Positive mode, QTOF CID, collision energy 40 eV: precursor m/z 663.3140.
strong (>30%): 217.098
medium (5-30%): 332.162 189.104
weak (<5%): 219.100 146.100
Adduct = [2M+H]+
Formula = C17H21N3O4
Fragments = 332.162 C17H22N3O4+, 217.098 C12H13N2O2+, 189.104 C11H13N2O+
Smiles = O=C(O)C1CCCN1C(=O)CN1CCC(c2ccccc2)NC1=O
